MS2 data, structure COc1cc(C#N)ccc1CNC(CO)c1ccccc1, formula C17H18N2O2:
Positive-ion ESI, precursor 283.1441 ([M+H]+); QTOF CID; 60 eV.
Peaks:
mz[77.0386] = 999 C6H5+
mz[79.0543] = 70 C6H7+
mz[89.0386] = 900 C7H5+
mz[91.0543] = 161 C7H7+
mz[102.0463] = 60 C8H6+
mz[103.0544] = 961 C8H7+
mz[116.0498] = 717 C8H6N+
mz[134.0603] = 143 C8H8NO+
Collision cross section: 170.6
